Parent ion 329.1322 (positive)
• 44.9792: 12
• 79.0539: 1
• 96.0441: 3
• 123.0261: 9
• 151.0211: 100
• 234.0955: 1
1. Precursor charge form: [M+H]+
2. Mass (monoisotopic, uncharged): 328.1245
3. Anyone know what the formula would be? C18H20N2O2S
4. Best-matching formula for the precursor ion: C18H21N2O2S+
5. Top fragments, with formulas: 151.0211 C8H7OS+; 123.0261 C7H7S+; 44.9792 CHS+
6. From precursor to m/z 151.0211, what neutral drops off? C10H14N2O
7. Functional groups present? amide, thioether, benzene ring, pyridine, piperidine
8. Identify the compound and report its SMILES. CSc1ccccc1C(=O)N1CCCC(Oc2ccncc2)C1
9. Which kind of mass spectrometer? Orbitrap ID-X
10. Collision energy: 60% (normalized)
